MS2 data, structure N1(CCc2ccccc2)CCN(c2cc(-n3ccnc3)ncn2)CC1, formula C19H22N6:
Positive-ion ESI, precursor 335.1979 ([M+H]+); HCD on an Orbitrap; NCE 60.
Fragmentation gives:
Dominant	105.0697, 188.0929
Intermediate	44.0495, 69.0446, 79.0541, 93.0446, 95.0490, 103.0541, 118.0398, 120.0555, 134.0712, 144.0555, 145.0507, 147.0664, 161.0820, 174.0773, 176.1056, 214.1087
Minor	136.0505, 187.0976
